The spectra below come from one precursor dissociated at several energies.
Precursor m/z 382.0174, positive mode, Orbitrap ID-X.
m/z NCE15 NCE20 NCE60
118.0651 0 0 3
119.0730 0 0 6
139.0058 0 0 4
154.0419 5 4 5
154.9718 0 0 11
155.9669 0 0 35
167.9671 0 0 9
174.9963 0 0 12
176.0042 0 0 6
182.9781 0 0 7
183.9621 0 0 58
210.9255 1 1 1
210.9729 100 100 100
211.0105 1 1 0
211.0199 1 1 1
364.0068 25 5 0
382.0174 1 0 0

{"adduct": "[M+H]+", "fragments": "364.0068 C16H12Cl2N3OS+, 210.9729 C8H4ClN2OS+, 174.9963 C8H3N2OS+", "formula": "C16H13Cl2N3O2S", "smiles": "O=C(NCC(O)c1cccc(Cl)c1)c1cn[nH]c1-c1ccc(Cl)s1"}
